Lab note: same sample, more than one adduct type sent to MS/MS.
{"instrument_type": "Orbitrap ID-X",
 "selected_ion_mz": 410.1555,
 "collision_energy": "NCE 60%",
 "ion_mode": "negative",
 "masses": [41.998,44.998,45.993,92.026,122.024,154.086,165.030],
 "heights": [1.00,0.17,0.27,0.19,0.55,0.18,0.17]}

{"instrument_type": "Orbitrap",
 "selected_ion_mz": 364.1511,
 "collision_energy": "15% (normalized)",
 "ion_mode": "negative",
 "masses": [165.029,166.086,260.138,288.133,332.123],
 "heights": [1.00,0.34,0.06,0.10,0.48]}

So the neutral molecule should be 365.1573 from 410.1555 as [M+HCOO]-; 365.1584 from 364.1511 as [M-H]-.
{"formula": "C17H23N3O6", "smiles": "CC(C)CC(NC(=O)CCNC(=O)c1ccc([N+](=O)[O-])cc1)C(=O)OC"}
